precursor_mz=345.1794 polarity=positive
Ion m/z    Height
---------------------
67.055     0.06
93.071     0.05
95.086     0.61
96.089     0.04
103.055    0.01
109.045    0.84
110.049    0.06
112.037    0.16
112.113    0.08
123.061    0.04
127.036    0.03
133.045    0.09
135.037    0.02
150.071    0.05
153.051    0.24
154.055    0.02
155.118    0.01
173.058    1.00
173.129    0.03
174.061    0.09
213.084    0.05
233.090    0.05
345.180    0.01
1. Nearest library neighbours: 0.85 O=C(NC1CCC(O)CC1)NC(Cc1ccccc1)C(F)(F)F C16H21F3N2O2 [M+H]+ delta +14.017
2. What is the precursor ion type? [M+H]+
3. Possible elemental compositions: C17H23F3N2O2 (+2.8 ppm), C22H23F3 (-8.9 ppm), C16H31ClF2OS (-9.0 ppm), C17H29O5P (-9.1 ppm); 51 CHNOPSFCl formulas within 10 ppm
4. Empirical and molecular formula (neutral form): C17H23F3N2O2
5. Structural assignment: CC(NC(=O)NC1CCC(CO)CC1)(c1ccccc1)C(F)(F)F
6. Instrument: Bruker timsTOF Pro 2
7. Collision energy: 40 eV
8. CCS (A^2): 178.9
